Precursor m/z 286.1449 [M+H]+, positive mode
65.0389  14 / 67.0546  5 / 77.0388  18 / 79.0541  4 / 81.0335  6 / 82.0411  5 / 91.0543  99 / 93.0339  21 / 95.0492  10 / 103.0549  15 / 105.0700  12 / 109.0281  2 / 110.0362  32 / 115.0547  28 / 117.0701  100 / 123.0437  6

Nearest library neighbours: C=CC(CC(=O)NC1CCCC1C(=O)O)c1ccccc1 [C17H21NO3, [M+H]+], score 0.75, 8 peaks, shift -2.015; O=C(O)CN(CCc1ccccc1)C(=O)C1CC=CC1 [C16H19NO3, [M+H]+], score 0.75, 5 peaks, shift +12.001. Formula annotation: C17H19NO3. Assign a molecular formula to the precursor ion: C17H20NO3+. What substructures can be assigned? amide, phenol, benzene ring. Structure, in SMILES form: O=C(COc1ccc(O)cc1)NCCCc1ccccc1. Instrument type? Bruker timsTOF Pro 2. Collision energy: 60 eV. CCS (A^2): 168.8.
